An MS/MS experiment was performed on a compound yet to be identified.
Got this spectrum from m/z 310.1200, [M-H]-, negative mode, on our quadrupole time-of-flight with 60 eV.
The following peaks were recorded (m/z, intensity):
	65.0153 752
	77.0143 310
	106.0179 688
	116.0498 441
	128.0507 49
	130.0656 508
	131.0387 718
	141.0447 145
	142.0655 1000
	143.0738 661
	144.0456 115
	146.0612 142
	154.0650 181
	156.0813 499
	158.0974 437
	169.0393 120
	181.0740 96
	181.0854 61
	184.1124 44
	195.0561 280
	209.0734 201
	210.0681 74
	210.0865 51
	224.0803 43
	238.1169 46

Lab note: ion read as [M-H]-, so M = 310.1200 + 1.0073 = 311.1273 Da.
How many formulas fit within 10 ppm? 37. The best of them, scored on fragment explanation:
C17H17N3O3 +0.9 ppm, 99%
C11H18N7O2P +4.2 ppm, 100%
C10H14FN9O2 +5.9 ppm, 100%
C13H13N9O +9.5 ppm, 99%
C17H17N3O3 and C11H18N7O2P explain the fragments about equally well. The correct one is C17H17N3O3 (+0.9 ppm, RDBE 11).
Working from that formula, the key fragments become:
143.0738 C10H9N-, loss of C7H7N2O3
142.0655 C10H8N-, loss of C7H8N2O3
131.0387 C8H5NO-, loss of C9H11N2O2
130.0656 C9H8N-, loss of C8H8N2O3
106.0179 C5H2N2O-, loss of C12H14NO2
Candidate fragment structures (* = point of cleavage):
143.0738 *C1CCCN(*)c2ccccc21
142.0655 *C1CCCN(*)c2ccccc21
With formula C17H17N3O3, the structure that explains the spectrum is CC1CCCN(C(=O)c2cnc(C(=O)O)cn2)c2ccccc21.
